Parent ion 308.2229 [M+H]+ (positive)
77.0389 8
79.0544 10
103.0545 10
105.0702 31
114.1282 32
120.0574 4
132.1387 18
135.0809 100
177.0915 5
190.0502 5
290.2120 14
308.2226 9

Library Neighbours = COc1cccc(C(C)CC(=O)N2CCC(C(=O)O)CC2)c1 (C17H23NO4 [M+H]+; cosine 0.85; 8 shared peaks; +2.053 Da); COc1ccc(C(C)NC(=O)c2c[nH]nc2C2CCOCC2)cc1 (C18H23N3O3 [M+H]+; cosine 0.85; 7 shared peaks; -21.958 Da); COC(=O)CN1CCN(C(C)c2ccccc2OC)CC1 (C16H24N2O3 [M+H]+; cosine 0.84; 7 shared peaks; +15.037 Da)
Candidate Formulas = C15H30FNO4 (-0.9 ppm), C18H29NO3 (+2.9 ppm), C12H30N5O2P (+6.2 ppm), C13H27F2N5O (-8.9 ppm); 10 CHNOPSFCl formulas within 10 ppm
Formula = C18H29NO3
Neutral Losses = H2O (water) to 290.2120
Diagnostic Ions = 77.0389 = phenyl
Smiles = CCC(NC(=O)CC(C)c1ccccc1OC)C(O)C(C)C
Instrument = Bruker timsTOF Pro 2
Collision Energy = stepped 20/40/60 eV
Ccs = 171.7
